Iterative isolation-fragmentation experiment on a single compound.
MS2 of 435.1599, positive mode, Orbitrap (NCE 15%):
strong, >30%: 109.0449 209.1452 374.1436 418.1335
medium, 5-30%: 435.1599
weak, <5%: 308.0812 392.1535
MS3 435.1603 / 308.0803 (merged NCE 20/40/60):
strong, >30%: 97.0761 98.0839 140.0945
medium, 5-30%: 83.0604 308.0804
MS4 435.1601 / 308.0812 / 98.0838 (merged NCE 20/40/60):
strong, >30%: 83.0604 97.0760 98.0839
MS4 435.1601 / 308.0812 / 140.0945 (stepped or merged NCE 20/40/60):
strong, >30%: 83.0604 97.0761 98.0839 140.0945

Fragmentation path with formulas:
C21H25ClFN4O3+, minus C7H10FN gives C14H15ClN3O3+
Selected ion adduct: [M+H]+
What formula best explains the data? C21H24ClFN4O3
Deduced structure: c1(NC(N)=O)cc(Cl)ccc1OCC(=O)N1CCN(Cc2ccc(F)cc2)CC1C
